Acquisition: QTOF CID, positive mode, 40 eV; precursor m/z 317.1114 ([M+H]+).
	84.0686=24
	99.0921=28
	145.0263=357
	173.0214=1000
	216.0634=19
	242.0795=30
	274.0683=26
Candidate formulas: C17H17FN2OS (-1.4 ppm), C14H15F3N2O3 (+2.0 ppm), C9H18F2N4O4S (+7.7 ppm), C14H21ClN2O2S (+9.2 ppm); 61 CHNOPSFCl formulas within 10 ppm
Determine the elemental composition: C14H15F3N2O3
Product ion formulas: 173.0214 C8H4F3O+, 145.0263 C7H4F3+
Structure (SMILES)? O=C(O)CN1CCN(C(=O)c2cccc(C(F)(F)F)c2)CC1
